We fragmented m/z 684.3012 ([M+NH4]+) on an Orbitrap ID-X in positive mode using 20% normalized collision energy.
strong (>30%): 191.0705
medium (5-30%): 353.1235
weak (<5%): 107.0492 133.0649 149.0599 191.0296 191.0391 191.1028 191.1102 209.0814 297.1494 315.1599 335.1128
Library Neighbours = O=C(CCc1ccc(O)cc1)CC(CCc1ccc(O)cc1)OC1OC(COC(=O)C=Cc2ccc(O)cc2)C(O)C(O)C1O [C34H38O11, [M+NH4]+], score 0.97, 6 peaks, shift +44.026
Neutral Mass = 666.2676
Formula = C36H42O12
Rdbe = 16
Smiles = COc1ccc(C=CC(=O)OCC2OC(OC(CCc3ccc(O)cc3)CC(=O)CCc3ccc(O)cc3)C(O)C(O)C2O)cc1OC
